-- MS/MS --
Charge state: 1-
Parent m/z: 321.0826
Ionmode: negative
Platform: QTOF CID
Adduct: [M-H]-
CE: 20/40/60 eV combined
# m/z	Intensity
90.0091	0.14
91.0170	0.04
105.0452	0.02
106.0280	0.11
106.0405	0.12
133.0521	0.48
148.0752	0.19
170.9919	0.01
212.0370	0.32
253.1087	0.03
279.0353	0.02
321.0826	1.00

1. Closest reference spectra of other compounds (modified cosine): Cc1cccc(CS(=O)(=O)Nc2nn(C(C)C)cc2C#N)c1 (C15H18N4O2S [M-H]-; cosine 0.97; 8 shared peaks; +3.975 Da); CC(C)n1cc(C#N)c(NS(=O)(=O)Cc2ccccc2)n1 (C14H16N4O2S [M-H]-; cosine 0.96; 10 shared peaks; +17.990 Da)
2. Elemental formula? C14H15FN4O2S
3. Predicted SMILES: N(c1nn(C(C)C)cc1C#N)S(=O)(=O)Cc1ccccc1F
